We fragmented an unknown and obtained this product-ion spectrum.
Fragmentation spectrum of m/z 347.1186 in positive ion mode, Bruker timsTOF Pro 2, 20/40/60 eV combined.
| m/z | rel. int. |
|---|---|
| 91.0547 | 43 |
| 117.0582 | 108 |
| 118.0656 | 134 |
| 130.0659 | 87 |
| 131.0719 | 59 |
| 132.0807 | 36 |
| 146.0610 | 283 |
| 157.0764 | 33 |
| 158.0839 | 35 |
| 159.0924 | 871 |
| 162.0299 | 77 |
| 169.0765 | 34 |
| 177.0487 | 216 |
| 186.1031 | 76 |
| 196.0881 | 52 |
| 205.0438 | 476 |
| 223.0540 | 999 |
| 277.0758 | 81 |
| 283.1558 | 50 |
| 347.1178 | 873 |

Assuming [M+H]+, subtracting the adduct gives 347.1186 - 1.0073 = 346.1113 Da for the neutral.
Candidate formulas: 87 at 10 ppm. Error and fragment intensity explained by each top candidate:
C11H13F3N8O2 -0.1 ppm, 97%
C13H19FN4O4S +0.6 ppm, 96%
C14H23N2O4PS -0.8 ppm, 95%
C16H18N4O3S +3.9 ppm, 100%
Top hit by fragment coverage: C16H18N4O3S [+3.9 ppm, RDBE 10]
Reading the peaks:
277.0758 C12H13N4O2S+, loss of C4H6O
223.0540 C10H11N2O2S+, loss of C6H8N2O
205.0438 C10H9N2OS+, loss of C6H10N2O2
177.0487 C9H9N2S+, loss of C7H10N2O3
159.0924 C10H11N2+, loss of C6H8N2O3S
Each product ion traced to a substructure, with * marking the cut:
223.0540 *S(=O)(=O)c1nccn1-c1cccc(C)c1
159.0924 *c1nccn1-c1cccc(C)c1
Match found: C16H18N4O3S / Cc1cccc(-n2ccnc2S(=O)(=O)Cc2noc(C(C)C)n2)c1
